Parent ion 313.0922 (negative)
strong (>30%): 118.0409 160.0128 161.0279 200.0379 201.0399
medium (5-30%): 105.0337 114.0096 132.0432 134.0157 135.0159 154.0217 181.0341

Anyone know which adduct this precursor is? [M-H]-. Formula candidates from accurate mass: C13H13F3N4O2 (+1.3 ppm), C10H17ClF6N2 (+3.3 ppm), C11H19FO9 (-5.8 ppm), C10H22N2O5S2 (+7.8 ppm); 55 CHNOPSFCl formulas within 10 ppm. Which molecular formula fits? C13H13F3N4O2. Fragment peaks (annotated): 201.0399 C7H4F3N4-; 118.0409 C6H4N3-. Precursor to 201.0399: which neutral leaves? C6H8O2. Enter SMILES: n1c(C(F)(F)F)cc2c(N3CCCC(C(=O)O)C3)nccn12. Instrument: Bruker timsTOF Pro 2. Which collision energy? 60 eV. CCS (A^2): 168.2.
